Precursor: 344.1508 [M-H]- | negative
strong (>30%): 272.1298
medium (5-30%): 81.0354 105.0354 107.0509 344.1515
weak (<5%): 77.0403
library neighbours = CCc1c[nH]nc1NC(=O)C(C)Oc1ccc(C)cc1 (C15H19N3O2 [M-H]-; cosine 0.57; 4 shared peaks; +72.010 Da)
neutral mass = 345.1576
formula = C19H23NO5
smiles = Cc1ccc(C2COCCN2Cc2ccc(OC(C)C(=O)O)cc2)o1
instrument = Bruker timsTOF Pro 2
collision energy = stepped 20/40/60 eV
ccs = 184.5
